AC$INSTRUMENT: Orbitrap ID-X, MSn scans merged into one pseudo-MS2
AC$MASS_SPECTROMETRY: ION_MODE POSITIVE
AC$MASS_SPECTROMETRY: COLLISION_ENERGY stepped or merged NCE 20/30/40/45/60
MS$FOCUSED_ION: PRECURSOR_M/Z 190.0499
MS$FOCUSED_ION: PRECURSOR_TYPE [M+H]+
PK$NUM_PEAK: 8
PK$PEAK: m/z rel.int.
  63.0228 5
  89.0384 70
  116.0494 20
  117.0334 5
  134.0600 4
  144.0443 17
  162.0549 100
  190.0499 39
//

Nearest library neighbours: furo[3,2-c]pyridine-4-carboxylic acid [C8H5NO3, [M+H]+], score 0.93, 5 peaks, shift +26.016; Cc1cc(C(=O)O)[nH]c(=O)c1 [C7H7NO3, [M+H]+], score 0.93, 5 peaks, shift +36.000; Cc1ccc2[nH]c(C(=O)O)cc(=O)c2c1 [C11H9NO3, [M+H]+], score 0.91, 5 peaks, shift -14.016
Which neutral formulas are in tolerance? C10H7NO3 (+0.2 ppm), C8H9F2NS (+1.3 ppm), C5H10F3NOS (-4.7 ppm); 4 CHNOPSFCl formulas within 5 ppm
Give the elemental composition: C10H7NO3
Functional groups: carboxylic acid, benzene ring, pyridine
Top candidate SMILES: O=C(O)c1cc2ccccc2c(=O)[nH]1
